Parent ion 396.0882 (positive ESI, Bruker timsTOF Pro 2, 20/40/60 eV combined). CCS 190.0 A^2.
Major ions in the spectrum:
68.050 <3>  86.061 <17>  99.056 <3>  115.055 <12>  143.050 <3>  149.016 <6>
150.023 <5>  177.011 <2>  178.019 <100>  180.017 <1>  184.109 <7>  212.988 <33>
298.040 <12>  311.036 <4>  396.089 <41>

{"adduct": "[M+H]+", "formula": "C18H19Cl2N3O3", "smiles": "CCc1nnc(C2CC(O)CN2C(=O)C2CC2c2cccc(Cl)c2Cl)o1"}
